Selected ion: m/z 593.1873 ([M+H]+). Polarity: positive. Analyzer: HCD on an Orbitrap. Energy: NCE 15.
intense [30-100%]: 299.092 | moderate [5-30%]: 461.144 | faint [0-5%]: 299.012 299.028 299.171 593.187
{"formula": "C28H32O14", "np_class": "Shikimates and Phenylpropanoids > Isoflavonoids", "smiles": "COc1ccc(-c2coc3c(OC)c(OC4OC(COC5OCC(O)(CO)C5O)C(O)C(O)C4O)ccc3c2=O)cc1", "main_family": "Rutaceae"}
